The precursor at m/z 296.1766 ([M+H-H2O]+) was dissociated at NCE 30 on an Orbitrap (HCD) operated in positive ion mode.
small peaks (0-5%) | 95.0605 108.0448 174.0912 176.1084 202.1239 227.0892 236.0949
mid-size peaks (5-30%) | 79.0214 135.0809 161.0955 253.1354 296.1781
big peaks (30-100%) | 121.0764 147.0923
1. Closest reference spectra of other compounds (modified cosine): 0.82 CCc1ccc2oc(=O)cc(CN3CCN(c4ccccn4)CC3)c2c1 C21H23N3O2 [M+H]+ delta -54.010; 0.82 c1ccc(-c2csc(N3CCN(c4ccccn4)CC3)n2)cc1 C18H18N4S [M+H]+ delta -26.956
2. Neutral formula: C18H23N3O2
3. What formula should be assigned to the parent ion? C18H22N3O+
4. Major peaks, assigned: 253.1354 C16H17N2O+; 202.1239 C13H16NO+; 147.0923 C9H11N2+; 135.0809 C9H11O+; 121.0764 C7H9N2+
5. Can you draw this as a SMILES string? c1ccc(N2CCN(CC(O)c3ccc(OC)cc3)CC2)nc1
6. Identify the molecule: 1-(4-METHOXYPHENYL)-2-[4-(PYRIDIN-2-YL)PIPERAZIN-1-YL]ETHAN-1-OL
